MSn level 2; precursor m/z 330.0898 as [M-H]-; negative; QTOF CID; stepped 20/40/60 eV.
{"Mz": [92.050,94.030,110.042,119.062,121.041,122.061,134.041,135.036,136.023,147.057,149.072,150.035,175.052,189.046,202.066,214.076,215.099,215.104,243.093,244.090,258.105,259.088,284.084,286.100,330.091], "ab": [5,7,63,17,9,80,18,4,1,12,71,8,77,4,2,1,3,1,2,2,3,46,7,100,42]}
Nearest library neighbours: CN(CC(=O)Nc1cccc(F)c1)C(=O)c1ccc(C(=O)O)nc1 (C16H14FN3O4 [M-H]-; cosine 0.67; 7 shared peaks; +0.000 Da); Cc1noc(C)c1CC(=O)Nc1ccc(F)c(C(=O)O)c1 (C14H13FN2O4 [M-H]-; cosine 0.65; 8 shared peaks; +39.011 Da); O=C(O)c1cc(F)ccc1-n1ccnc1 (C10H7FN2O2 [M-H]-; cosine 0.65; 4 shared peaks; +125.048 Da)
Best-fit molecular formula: C16H14FN3O4
Assign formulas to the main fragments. 286.100 C15H13FN3O2-, 284.084 C15H11FN3O2-, 259.088 C14H12FN2O2-, 94.030 C5H4NO-
Neutral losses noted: CO2 (carbon dioxide) to 286.100, CH2O2 (formic acid (or H2O + CO)) to 284.084
Which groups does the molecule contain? carboxylic acid; amide; benzene ring; pyrrolidine; aryl fluoride
Please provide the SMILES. O=C(O)C1CCCN1C(=O)c1ccc(=O)n(-c2ccc(F)cc2)n1
